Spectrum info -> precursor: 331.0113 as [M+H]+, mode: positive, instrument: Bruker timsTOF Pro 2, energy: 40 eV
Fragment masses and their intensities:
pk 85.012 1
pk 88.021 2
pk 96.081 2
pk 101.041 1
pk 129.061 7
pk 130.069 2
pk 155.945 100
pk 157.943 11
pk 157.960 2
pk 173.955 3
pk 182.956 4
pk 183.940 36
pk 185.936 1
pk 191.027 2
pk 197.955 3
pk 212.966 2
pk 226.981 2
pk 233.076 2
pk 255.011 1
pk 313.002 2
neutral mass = 330.0038
precursor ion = C12H16BrN2O2S+
fragments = 183.940 C6H3BrNO+; 155.945 C5H3BrN+; 129.061 C6H11NS+
formula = C12H15BrN2O2S
rdbe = 6
groups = amide, pyridine, aryl bromide
smiles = CC1CN(C(=O)c2ncccc2Br)CCS(=O)C1
